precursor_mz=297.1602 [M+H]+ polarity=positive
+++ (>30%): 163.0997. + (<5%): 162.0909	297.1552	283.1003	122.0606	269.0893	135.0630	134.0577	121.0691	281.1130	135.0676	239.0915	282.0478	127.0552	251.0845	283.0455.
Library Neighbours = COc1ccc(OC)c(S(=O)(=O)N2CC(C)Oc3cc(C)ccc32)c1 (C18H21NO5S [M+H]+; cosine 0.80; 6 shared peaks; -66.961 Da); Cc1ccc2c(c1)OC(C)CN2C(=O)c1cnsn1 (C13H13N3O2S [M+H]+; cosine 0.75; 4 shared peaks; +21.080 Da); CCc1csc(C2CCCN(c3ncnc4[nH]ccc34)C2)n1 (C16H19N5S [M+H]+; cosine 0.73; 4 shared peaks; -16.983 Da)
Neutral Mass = 296.1525
Candidate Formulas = C11H20N8S (-0.8 ppm), C9H22FN6O2P (+1.1 ppm), C18H20N2O2 (+1.5 ppm), C13H26FO4P (-7.9 ppm); 25 CHNOPSFCl formulas within 10 ppm
Formula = C18H20N2O2
Smiles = Cc1ccc2c(c1)OC(C)CN2Cc1ccc(C(N)=O)cc1
Name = 4-[(2,7-dimethyl-3,4-dihydro-2H-1,4-benzoxazin-4-yl)methyl]benzamide
Instrument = Bruker timsTOF Pro 2
Collision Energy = 20 eV
Ccs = 164.1
